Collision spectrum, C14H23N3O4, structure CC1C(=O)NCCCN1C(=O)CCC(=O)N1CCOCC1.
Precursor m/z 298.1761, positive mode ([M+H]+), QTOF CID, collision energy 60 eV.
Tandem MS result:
70.0289 | 0.21 (C3H4NO+) / 70.0653 | 0.09 (C4H8N+) / 84.0793 | 0.25 (C5H10N+) / 98.0605 | 0.07 (C5H8NO+) / 114.0566 | 0.16 (C5H8NO2+) / 114.0931 | 0.09 (C6H12NO+) / 123.0564 | 0.12 (C6H7N2O+) / 123.0919 | 0.07 (C7H11N2+) / 125.0729 | 0.10 (C6H9N2O+) / 138.0771 | 0.11 / 138.0806 | 0.09 (C7H10N2O+) / 139.0865 | 1.00 (C7H11N2O+) / 142.0871 | 0.31 (C7H12NO2+) / 165.1028 | 0.09 (C9H13N2O+) / 170.0804 | 0.09 (C8H12NO3+) / 211.1095 | 0.27 (C10H15N2O3+)
